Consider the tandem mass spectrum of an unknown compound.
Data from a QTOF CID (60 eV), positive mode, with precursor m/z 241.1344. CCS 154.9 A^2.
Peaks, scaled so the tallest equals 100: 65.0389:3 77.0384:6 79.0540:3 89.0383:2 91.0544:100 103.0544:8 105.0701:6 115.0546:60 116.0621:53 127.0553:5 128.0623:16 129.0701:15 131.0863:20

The [M+H]+ assignment implies a neutral mass of 241.1344 - 1.0073 = 240.1271 Da.
Candidates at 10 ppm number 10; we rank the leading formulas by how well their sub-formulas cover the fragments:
C15H16N2O +3.6 ppm, 90%
C12H17FN2O2 -1.2 ppm, 61%
C13H21O2P -3.3 ppm, 59%
C14H21ClO -4.0 ppm, 39%
C7H18ClFN6 +2.4 ppm, 6%
C15H16N2O accounts for the largest share of fragment intensity and is selected (+3.6 ppm, RDBE 9).
Assign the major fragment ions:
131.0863 C10H11+, loss of C5H6N2O
129.0701 C10H9+, loss of C5H8N2O
116.0621 C9H8+, loss of C6H9N2O
115.0546 C9H7+, loss of C6H10N2O
103.0544 C8H7+, loss of C7H10N2O
91.0544 C7H7+, loss of C8H10N2O; benzyl/tropylium
77.0384 C6H5+, loss of C9H12N2O; phenyl
Each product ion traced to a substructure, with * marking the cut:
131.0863 *Cc1ccc2c(c1)CCC2
129.0701 *Cc1ccc2c(c1)CCC2
116.0621 *c1ccc2c(c1)CCC2
115.0546 *c1ccc2c(c1)CCC2
Compound: n1(Cc2ccc3c(c2)CCC3)nc(C)ccc1=O; Formula: C15H16N2O
